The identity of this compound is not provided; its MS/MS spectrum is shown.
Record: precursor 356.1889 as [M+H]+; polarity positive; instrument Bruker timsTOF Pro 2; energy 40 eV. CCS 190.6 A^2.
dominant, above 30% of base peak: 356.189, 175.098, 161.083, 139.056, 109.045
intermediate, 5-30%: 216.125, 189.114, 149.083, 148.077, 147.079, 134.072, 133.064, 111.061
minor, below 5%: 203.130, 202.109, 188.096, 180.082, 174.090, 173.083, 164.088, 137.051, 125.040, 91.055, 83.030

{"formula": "C19H22FN5O", "groups": "methoxy; tertiary amine; aniline nitrogen; benzene ring; pyridine; piperazine; pyrazole", "smiles": "c1cc(OC)c(CN2CCN(c3ccnc4c3cnn4C)CC2)cc1F"}
